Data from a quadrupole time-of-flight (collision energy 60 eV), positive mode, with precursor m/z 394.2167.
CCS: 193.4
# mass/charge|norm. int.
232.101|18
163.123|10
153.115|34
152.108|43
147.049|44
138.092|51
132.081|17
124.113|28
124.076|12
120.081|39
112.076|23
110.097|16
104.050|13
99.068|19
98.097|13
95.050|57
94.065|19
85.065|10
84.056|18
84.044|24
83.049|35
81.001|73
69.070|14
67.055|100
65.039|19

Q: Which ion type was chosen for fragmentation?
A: [M+H]+
Q: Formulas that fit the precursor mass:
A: C28H27NO (+0.4 ppm), C20H31N3O3S (+2.1 ppm), C23H27F4N (+3.7 ppm), C13H28FN9O2S (+6.0 ppm), C21H32NO4P (+6.4 ppm); 57 CHNOPSFCl formulas within 10 ppm
Q: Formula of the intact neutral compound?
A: C20H31N3O3S
Q: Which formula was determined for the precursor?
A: C20H32N3O3S+
Q: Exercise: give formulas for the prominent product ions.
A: 147.049 C6H11O2S+, 138.092 C8H12NO+, 95.050 C6H7O+, 81.001 CH5O2S+, 67.055 C5H7+
Q: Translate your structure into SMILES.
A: CC(CNC(=O)CC1(CS(C)(=O)=O)CC1)N1CCN(c2ccccc2)CC1
